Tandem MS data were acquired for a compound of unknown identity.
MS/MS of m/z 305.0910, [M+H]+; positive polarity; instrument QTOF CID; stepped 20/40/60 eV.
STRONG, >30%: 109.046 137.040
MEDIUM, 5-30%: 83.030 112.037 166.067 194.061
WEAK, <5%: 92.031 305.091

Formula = C13H12F4N2O2
Smiles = Cc1cc(F)cc(C(=O)N2CC(=O)N(CC(F)(F)F)C2)c1
Name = 1-(3-fluoro-5-methylbenzoyl)-3-(2,2,2-trifluoroethyl)imidazolidin-4-one
